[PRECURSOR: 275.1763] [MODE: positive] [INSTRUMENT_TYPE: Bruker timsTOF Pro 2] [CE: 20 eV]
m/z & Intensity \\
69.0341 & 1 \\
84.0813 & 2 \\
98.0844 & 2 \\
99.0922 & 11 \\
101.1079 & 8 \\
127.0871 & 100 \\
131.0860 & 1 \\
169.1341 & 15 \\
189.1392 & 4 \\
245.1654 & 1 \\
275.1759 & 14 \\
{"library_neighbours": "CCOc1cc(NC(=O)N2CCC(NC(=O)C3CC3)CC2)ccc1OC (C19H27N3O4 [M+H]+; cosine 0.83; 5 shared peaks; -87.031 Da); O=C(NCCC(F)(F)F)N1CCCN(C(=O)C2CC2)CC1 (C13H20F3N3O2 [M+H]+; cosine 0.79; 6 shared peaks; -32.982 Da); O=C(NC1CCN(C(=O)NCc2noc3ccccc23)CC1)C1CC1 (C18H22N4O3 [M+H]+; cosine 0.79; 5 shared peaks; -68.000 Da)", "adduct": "[M+H]+", "formula": "C16H22N2O2", "fragments": "169.1341 C9H17N2O+, 127.0871 C6H11N2O+, 99.0922 C5H11N2+", "smiles": "CC1CN(C(=O)C2CCOC2c2ccccc2)CCN1"}
